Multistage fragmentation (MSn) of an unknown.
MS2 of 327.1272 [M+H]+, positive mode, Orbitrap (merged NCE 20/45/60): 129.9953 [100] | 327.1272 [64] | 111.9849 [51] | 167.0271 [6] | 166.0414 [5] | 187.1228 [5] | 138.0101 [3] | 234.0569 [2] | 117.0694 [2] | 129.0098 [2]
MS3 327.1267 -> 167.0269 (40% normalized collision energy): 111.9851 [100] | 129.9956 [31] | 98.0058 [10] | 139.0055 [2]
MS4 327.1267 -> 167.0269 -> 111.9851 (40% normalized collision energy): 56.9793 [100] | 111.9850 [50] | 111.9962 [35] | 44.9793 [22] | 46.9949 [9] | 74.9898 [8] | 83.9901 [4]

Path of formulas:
C17H19N4OS+ -(C10H12N2)-> C7H7N2OS+ -(C3H5N)-> C4H2NOS+
- State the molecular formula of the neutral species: C17H18N4OS
- SMILES: c12ccccc1n(C1CN(C(=O)c3cscn3)C1)c(C(C)C)n2
